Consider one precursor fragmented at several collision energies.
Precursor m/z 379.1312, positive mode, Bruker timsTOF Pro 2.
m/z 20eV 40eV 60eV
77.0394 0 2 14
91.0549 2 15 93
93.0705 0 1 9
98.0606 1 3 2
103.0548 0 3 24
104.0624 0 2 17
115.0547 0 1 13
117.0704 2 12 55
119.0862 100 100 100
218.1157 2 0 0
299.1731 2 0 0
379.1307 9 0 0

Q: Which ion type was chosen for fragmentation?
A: [M+H]+
Q: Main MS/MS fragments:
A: 117.0704 C9H9+, 115.0547 C9H7+, 104.0624 C8H8+
Q: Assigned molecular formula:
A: C16H21F3N2O3S
Q: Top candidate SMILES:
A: Cc1ccc(CCN(CC(F)(F)F)C(=O)C2CCN(C)S2(=O)=O)cc1
